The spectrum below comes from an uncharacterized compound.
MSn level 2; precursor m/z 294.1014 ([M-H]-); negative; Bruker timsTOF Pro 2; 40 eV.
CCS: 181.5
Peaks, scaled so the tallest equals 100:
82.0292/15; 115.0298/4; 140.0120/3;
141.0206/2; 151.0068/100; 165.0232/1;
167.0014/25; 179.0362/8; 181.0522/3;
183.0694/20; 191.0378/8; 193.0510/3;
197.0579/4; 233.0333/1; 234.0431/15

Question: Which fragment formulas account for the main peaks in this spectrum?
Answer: 234.0431 C11H9ClN3O-, 191.0378 C10H8ClN2-, 183.0694 C9H12ClN2-, 179.0362 C9H8ClN2-, 167.0014 C7H4ClN2O-, 151.0068 C7H4ClN2-, 115.0298 C7H3N2-, 82.0292 C4H4NO-
Question: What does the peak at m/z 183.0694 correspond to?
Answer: C9H12ClN2-
Question: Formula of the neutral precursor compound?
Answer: C14H18ClN3O2
Question: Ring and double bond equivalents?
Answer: 7
Question: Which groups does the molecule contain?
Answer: amide, lactam, aniline nitrogen, benzene ring, aryl chloride
Question: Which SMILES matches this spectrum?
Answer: CCCNc1ccc(Cl)cc1NC(=O)C1CCC(=O)N1
